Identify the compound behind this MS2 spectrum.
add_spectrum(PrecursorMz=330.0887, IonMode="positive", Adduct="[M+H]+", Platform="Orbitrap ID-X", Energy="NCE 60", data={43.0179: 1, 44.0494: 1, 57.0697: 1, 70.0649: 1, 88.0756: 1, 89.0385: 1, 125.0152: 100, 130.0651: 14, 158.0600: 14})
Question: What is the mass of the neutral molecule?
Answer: 329.0819
Question: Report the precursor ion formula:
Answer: C18H17ClNO3+
Question: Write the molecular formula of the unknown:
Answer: C18H16ClNO3
Question: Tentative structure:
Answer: CC(=O)CC1(O)C(=O)N(Cc2ccccc2Cl)c2ccccc21
